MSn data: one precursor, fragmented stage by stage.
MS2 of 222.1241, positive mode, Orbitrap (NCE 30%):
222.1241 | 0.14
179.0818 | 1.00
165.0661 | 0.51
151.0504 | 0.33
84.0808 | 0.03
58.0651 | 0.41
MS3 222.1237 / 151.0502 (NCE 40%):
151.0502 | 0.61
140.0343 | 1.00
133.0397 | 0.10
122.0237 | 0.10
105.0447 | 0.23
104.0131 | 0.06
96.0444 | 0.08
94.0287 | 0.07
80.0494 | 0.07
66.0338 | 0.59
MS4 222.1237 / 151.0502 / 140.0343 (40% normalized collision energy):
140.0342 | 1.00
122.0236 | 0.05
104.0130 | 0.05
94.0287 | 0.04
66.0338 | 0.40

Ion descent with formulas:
C11H16N3O2+, minus C4H9N gives C7H7N2O2+
{"adduct": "[M+H]+", "formula": "C11H15N3O2", "smiles": "C1CCNCCN1c1cc(C(=O)O)ccn1"}
